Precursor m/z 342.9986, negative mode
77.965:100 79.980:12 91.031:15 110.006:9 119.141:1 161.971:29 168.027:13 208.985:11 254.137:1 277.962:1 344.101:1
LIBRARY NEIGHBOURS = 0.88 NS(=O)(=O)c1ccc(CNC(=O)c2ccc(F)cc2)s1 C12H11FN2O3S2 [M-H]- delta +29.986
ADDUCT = [M-H]-
CANDIDATE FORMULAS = C13H13ClN2O3S2 (+0.8 ppm), C8H7F3N4O6S (+5.9 ppm), C10H4F3N6O3P (+7.0 ppm), C17H9ClO6 (-8.4 ppm); 144 CHNOPSFCl formulas within 10 ppm
FORMULA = C13H13ClN2O3S2
FRAGMENTS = 110.006 C5H4NS-, 79.980 H2NO2S-, 77.965 NO2S-
RDBE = 8
SMILES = Cc1c(Cl)cccc1C(=O)NCc1ccc(S(N)(=O)=O)s1
INSTRUMENT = Bruker timsTOF Pro 2
COLLISION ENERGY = 40 eV
CCS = 183.5
